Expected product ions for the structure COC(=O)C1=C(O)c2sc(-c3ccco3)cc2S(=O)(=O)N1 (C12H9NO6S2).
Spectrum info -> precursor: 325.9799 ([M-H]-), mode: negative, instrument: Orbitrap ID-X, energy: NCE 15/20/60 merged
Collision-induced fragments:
325.9774 16
293.9517 96
201.9952 100
174.9844 51
174.0005 29
146.9897 18
122.9900 12
118.9950 8
81.9748 29
